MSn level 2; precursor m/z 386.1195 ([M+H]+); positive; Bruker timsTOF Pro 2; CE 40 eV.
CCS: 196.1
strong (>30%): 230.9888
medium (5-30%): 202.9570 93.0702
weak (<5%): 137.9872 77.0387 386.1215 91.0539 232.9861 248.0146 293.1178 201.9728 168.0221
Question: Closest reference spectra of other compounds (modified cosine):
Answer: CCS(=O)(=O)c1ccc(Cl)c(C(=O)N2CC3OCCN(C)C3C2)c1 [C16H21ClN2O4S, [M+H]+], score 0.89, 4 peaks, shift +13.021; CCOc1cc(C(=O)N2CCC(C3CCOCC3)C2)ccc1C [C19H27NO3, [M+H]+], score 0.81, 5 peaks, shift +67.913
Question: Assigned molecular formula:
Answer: C18H24ClNO4S
Question: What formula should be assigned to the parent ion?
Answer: C18H25ClNO4S+
Question: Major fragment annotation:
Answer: 202.9570 C7H4ClO3S+; 93.0702 C7H9+; 77.0387 C6H5+
Question: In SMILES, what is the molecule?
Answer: CCOC1CC2(CCN(C(=O)c3cc(S(=O)(=O)CC)ccc3Cl)C2)C1
